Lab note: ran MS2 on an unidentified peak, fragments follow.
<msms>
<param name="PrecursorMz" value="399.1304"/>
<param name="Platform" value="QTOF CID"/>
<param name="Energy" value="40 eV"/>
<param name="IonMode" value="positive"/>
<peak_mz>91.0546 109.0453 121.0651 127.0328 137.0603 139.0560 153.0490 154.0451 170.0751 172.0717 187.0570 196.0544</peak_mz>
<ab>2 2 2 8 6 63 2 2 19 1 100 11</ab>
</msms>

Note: [M+H]+ assumed; M = 399.1304 - 1.0073 = 398.1231 Da.
Accurate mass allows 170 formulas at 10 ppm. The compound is C17H20F2N4O3S (+1.8 ppm, 9 rings plus double bonds).
Peak-by-peak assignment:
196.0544 C8H10N3OS+, loss of C9H11F2NO2
187.0570 C9H9F2O2+, loss of C8H12N4OS
170.0751 C7H12N3S+, loss of C10H9F2NO3
127.0328 C5H7N2S+, loss of C12H14F2N2O3
These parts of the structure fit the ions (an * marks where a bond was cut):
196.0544 *C(=O)N1CCN(c2nccs2)CC1
187.0570 *Cc1ccc(OC)cc1OC(F)F
170.0751 *N1CCN(c2nccs2)CC1
Which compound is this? N-{[2-(difluoromethoxy)-4-methoxyphenyl]methyl}-4-(1,3-thiazol-2-yl)piperazine-1-carboxamide, C17H20F2N4O3S, SMILES COc1ccc(CNC(=O)N2CCN(c3nccs3)CC2)c(OC(F)F)c1.
